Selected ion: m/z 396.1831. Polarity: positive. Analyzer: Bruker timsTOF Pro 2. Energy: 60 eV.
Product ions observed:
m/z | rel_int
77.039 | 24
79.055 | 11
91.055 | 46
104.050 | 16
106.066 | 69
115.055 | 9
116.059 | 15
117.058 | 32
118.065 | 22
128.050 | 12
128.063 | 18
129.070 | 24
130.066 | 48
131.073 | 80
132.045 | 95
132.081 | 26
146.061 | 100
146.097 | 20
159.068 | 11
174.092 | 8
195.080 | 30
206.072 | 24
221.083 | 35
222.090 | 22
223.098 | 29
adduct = [M+H]+
formula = C24H21N5O
groups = amide, benzene ring, pyridine, pyrimidine
smiles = O=C(Nc1cccc(CNc2nc(-c3ccncc3)nc3ccccc23)c1)C1CC1
